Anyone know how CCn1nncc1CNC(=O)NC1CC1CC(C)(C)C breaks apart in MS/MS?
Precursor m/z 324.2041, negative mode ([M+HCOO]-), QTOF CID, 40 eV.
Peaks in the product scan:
peak 97.051 I=100
peak 125.086 I=40
peak 151.063 I=8
CCS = 195.0
